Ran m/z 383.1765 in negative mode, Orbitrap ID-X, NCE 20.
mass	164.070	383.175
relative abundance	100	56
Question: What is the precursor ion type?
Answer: [M-H]-
Question: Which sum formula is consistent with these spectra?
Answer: C25H24N2O2
Question: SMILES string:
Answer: [nH]1cc(C(CNC(=O)COc2ccccc2C)c2ccccc2)c2ccccc12
